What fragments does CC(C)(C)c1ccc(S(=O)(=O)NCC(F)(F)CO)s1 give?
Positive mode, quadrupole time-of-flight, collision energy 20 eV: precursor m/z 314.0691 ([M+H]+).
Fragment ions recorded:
strong (>30%): 203.020
medium (5-30%): 94.046 127.058
weak (<5%): 139.058
